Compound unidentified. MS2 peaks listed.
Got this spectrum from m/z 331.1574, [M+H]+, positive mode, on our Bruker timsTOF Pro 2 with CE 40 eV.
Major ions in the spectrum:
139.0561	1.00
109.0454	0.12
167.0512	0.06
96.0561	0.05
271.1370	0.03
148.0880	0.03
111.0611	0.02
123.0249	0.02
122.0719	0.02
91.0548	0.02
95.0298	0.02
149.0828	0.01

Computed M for [M+H]+: 331.1574 - 1.0073 = 330.1501
Elemental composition C17H19FN4O2 (+2.8 ppm, RDBE 10), picked from 50 formulas within 10 ppm.
Interpreting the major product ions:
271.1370 C15H16FN4+, loss of C2H4O2
167.0512 C9H8FO2+, loss of C8H12N4
139.0561 C8H8FO+, loss of C9H12N4O
109.0454 C7H6F+, loss of C10H14N4O2; fluorobenzyl
96.0561 C4H6N3+, loss of C13H14FNO2
Answer: C17H19FN4O2, N1(c2cnccn2)CCN(C(C(=O)OC)c2ccc(F)cc2)CC1
